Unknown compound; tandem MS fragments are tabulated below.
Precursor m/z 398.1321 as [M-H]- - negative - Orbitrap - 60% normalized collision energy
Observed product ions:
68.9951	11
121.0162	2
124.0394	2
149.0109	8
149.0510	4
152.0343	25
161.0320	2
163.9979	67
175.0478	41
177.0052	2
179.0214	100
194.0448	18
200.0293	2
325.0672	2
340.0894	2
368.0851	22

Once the [M-H]- adduct is accounted for, M = 398.1321 + 1.0073 = 399.1394 Da.
65 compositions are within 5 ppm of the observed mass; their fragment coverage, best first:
C18H20F3N3O4 -3.0 ppm, 100%
C16H22F5N3OS -2.5 ppm, 99%
C16H17N9O4 -2.4 ppm, 95%
Candidate C18H20F3N3O4 preferred (-3.0 ppm, RDBE 9); candidates such as C16H22F5N3OS achieve the same coverage only with more heteroatom kinds.
Can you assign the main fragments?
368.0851 C16H13F3N3O4-, loss of C2H6
194.0448 C9H8NO4-, loss of C9H11F3N2
175.0478 C7H6F3N2-, loss of C11H13NO4
149.0510 C8H6FN2-, loss of C10H13F2NO4
68.9951 CF3-, loss of C17H19N3O4
Substructure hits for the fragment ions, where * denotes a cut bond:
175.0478 *n1nc(C(F)(F)F)c2c1CCC2
68.9951 *C(F)(F)F
In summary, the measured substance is COc1cc(NC(=O)Cn2nc(C(F)(F)F)c3c2CCC3)cc(OC)c1OC, of composition C18H20F3N3O4.
